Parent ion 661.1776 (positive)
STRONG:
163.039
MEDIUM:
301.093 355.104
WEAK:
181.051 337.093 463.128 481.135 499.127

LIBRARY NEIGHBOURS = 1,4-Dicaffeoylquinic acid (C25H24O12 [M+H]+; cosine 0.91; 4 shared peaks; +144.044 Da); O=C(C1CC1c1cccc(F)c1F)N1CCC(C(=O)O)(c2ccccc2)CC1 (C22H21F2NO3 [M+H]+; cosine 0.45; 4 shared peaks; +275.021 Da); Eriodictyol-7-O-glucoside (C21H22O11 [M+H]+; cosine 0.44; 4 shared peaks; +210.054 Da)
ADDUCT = [M+H]+
FORMULA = C31H32O16
FRAGMENTS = 355.104 C16H19O9+; 301.093 C13H17O8+; 163.039 C9H7O3+
CLASS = Organic acids and derivatives > Carboxylic acids and derivatives > Pentacarboxylic acids and derivatives
SMILES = CC(O)(CC(=O)O)CC(=O)OC1C(OC(=O)C=Cc2ccc(O)c(O)c2)CC(O)(C(=O)O)CC1OC(=O)C=Cc1ccc(O)c(O)c1
INSTRUMENT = Orbitrap ID-X
COLLISION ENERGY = NCE 15%
